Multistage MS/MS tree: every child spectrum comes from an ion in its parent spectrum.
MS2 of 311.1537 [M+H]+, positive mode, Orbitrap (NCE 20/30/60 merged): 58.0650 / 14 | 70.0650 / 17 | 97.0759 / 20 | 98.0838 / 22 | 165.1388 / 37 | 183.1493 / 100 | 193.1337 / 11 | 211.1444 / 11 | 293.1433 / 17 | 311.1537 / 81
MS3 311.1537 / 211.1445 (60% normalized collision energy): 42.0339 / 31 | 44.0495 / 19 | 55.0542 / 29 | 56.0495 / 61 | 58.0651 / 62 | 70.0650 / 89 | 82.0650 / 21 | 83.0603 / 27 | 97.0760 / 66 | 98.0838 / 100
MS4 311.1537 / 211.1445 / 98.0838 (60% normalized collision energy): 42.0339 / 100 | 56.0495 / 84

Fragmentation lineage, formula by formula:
C14H23N4O2S+, minus C3H4N2S gives C11H19N2O2+, minus C6H9O2 gives C5H10N2+
formula	C14H22N4O2S
smiles	O=C(CN1CCN(CC(O)C2CC2)CC1)Nc1nccs1
